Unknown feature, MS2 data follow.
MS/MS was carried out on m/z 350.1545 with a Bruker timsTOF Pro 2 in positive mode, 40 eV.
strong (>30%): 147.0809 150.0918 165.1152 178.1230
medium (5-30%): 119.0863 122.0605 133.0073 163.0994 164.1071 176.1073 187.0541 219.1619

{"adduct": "[M+H]+", "precursor_ion": "C17H24N3O3S+", "fragments": "165.1152 C10H15NO+; 150.0918 C9H12NO+; 147.0809 C10H11O+", "formula": "C17H23N3O3S", "groups": "phenol, aniline nitrogen, sulfonamide, benzene ring, pyrazole", "smiles": "CC(C)(C)c1cccc(NS(=O)(=O)c2cnn(C3CCC3)c2)c1O"}
